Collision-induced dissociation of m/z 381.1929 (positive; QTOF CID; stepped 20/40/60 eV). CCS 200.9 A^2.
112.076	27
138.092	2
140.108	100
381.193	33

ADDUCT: [M+H]+
FORMULA: C21H24N4O3
FRAGMENTS: 140.108 C8H14NO+; 112.076 C6H10NO+
SMILES: N(C(=O)C1(N2CCOCC2)CCC1)c1cccc(C(=O)Nc2ccccn2)c1
